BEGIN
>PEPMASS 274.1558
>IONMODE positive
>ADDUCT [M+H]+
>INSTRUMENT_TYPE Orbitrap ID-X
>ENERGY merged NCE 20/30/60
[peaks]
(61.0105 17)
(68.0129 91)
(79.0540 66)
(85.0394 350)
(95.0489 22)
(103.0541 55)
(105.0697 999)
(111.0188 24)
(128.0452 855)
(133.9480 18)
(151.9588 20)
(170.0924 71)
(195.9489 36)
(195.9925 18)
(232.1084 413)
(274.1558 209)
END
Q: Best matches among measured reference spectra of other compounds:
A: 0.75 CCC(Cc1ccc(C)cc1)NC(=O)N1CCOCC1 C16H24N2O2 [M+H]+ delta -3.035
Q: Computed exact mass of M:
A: 273.1477
Q: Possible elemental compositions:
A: C8H19N9S (+0.4 ppm), C7H21ClFN7O (+1.9 ppm), C15H19N3O2 (+2.9 ppm), C13H24NO3P (-3.1 ppm), C14H24ClNO2 (-3.8 ppm); 7 CHNOPSFCl formulas within 5 ppm
Q: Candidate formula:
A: C15H19N3O2
Q: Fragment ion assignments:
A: 232.1084 C12H14N3O2+, 170.0924 C7H12N3O2+, 128.0452 C4H6N3O2+, 105.0697 C8H9+, 85.0394 C3H5N2O+
Q: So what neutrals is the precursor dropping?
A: C3H6 (propene) to 232.1084
Q: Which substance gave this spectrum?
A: Mavacamten
Q: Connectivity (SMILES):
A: CC(Nc1cc(=O)n(C(C)C)c(=O)[nH]1)c1ccccc1
